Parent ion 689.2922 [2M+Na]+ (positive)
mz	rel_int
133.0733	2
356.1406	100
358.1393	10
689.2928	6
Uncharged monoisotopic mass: 333.1511. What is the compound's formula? C17H23N3O2S. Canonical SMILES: CCn1cc(S(=O)(=O)N2CCCC(C)c3ccccc32)nc1C. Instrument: Bruker timsTOF Pro 2. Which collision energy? stepped 20/40/60 eV. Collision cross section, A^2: 250.1.
